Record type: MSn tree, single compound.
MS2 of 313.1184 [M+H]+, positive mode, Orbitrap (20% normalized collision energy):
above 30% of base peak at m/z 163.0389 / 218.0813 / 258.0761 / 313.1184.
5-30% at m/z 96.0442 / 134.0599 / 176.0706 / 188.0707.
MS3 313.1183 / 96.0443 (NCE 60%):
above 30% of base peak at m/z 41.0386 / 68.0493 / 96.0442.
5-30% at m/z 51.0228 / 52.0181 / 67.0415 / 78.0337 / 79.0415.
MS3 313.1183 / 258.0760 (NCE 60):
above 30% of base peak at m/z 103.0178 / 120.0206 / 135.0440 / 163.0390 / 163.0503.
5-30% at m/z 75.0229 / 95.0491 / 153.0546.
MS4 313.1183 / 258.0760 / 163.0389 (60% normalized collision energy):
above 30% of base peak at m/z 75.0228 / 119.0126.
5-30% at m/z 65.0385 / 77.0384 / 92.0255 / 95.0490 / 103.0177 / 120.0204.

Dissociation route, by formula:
C17H17N2O4+, minus C12H11NO3 gives C5H6NO+
C17H17N2O4+, minus C3H5N gives C14H12NO4+, minus C5H5NO gives C9H7O3+
Elemental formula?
C17H16N2O4
Connectivity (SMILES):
c1(OC2CN(C(=O)c3ccc(C(=O)OC)cc3)C2)cccnc1
